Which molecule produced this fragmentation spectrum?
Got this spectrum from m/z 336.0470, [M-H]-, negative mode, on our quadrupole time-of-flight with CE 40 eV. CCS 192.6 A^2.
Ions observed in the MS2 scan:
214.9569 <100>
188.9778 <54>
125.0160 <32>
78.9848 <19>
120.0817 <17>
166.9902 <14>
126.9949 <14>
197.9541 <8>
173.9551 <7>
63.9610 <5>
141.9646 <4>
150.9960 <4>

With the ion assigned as [M-H]-, the free molecule has mass 336.0470 + 1.0073 = 337.0543.
formula_candidates=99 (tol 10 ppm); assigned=C16H16ClNO3S; error=+1.0 ppm; rdbe=9
Explained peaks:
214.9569 C8H4ClO3S-, loss of C8H11N
197.9541 C8H3ClO2S-, loss of C8H12NO
188.9778 C7H6ClO2S-, loss of C9H9NO
173.9551 C6H3ClO2S-, loss of C10H12NO
141.9646 C6H3ClS-, loss of C10H12NO3
120.0817 C8H10N-, loss of C8H5ClO3S
78.9848 CH3O2S-, loss of C15H12ClNO
63.9610 O2S-, loss of C16H15ClNO
Hit: 2-(4-chlorobenzenesulfonyl)-N-(4-ethylphenyl)acetamide, C16H16ClNO3S, CCc1ccc(NC(=O)CS(=O)(=O)c2ccc(Cl)cc2)cc1
